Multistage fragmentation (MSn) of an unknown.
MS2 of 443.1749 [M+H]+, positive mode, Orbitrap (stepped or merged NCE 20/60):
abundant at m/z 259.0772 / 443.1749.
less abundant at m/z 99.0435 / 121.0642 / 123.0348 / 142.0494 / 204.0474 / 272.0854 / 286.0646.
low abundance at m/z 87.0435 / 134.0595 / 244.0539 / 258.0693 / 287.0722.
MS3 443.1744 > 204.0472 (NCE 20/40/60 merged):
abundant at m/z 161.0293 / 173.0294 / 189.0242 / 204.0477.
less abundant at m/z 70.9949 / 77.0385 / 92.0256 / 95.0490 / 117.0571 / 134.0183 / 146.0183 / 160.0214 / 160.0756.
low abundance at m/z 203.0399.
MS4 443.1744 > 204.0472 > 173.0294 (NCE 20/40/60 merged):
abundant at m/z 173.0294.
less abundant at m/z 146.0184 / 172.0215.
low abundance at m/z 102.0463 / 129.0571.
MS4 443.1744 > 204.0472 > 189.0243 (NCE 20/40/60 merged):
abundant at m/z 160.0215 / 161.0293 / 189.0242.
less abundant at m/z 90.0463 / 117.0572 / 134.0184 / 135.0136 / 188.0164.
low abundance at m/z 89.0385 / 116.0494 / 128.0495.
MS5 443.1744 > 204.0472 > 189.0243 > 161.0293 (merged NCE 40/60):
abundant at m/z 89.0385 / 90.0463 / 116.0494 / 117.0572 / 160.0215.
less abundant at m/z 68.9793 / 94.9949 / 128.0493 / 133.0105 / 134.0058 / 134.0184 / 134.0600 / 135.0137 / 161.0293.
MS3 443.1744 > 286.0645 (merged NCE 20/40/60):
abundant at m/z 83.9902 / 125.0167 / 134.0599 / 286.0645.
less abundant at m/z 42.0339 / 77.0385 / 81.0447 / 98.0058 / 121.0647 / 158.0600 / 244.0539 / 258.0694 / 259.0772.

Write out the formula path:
C22H27N4O4S+ -(C8H15NO2)-> C14H12N3O2S+
{"formula": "C22H26N4O4S", "smiles": "COc1ccc(-n2c(N(C)C)nc3cc(C(=O)N4CCC5(CC4)OCCO5)sc32)cc1"}
